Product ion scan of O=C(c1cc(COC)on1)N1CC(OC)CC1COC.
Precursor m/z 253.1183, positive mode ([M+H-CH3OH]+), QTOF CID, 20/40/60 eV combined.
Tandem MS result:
253.119/100|221.092/15|140.034/43|108.045/12|97.064/3|82.065/3|80.050/5
